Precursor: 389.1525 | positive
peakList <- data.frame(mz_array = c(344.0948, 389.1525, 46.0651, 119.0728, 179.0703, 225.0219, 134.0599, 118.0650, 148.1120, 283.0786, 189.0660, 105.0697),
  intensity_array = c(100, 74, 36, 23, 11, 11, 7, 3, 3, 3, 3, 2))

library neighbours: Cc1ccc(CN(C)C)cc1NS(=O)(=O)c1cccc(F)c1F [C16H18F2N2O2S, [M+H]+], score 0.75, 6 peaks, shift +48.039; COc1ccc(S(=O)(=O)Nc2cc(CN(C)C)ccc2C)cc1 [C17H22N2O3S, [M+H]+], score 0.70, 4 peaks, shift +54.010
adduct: [M+H]+
formula: C20H24N2O4S
precursor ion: C20H25N2O4S+
fragments: 344.0948 C18H18NO4S+; 225.0219 C10H9O4S+; 119.0728 C8H9N+; 118.0650 C8H8N+; 46.0651 C2H8N+
neutral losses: C2H7N (dimethylamine or ethylamine) to 344.0948
smiles: C(NS(=O)(=O)c1cc(C(=O)O)cc2c1CCC2)C(c1ccccc1)N(C)C
instrument: Orbitrap ID-X
collision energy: NCE 20
